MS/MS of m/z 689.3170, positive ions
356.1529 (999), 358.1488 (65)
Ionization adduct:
[2M+Na]+
Predicted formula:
C16H23N5OS
Which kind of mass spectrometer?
Bruker timsTOF Pro 2
Which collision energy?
40 eV
Collision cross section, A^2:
257.4
